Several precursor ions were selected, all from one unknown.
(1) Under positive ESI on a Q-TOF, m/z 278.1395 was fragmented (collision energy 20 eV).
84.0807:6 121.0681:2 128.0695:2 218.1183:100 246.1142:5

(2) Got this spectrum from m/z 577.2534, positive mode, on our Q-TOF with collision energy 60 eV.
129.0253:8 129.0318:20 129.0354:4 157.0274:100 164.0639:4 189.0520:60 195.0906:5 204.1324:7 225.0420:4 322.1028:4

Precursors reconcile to 277.1322 from 278.1395 as [M+H]+, 277.1321 from 577.2534 as [2M+Na]+.
Q: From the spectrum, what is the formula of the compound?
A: C15H19NO4
Q: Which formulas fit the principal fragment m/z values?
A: from the [2M+Na]+ precursor, 189.0520 C9H10NaO3+, 157.0274 C10H5O2+, 129.0354 C9H5O+, 129.0318 C7H6NaO+
Q: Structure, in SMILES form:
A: COC(C(=O)N1CCCCC1C(=O)O)c1ccccc1
